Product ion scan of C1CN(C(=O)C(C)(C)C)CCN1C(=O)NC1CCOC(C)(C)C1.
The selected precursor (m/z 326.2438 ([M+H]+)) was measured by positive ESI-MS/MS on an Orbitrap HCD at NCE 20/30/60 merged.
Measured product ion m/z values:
mz,intensity
41.0385,49
55.0540,52
56.0493,29
57.0697,999
67.0539,57
69.0696,140
85.0758,25
87.0915,208
95.0854,362
113.0708,111
113.0960,78
130.0975,48
168.1133,26
171.1492,631
175.1232,21
214.1550,880
215.1394,29
240.1708,100
252.1706,24
326.2435,115
